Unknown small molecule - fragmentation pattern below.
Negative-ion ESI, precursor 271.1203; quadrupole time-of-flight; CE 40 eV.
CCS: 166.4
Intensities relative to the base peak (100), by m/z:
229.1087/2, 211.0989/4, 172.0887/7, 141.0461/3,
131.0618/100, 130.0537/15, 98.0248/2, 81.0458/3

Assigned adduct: [M-H]-. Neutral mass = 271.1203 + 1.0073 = 272.1276 Da.
We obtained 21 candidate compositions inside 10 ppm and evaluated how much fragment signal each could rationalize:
C14H16N4O2 +0.9 ppm, 100%
C12H21N2O3P -5.2 ppm, 96%
C7H21N4O5P +9.6 ppm, 95%
Consensus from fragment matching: C14H16N4O2 (+0.9 ppm error, RDBE 9).
Taking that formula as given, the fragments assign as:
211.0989 C12H11N4-, loss of C2H4O2
172.0887 C10H10N3-, loss of C4H5NO2
141.0461 C9H5N2-, loss of C5H10N2O2
131.0618 C8H7N2-, loss of C6H8N2O2
130.0537 C8H6N2-, loss of C6H9N2O2
Structural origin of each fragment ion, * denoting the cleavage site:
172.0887 *Nc1ccccc1-n1nccc1C
141.0461 *c1ccccc1-n1nccc1*
Identified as 2-acetamido-N-[2-(5-methyl-1H-pyrazol-1-yl)phenyl]acetamide (C14H16N4O2); SMILES: CC(=O)NCC(=O)Nc1ccccc1-n1nccc1C
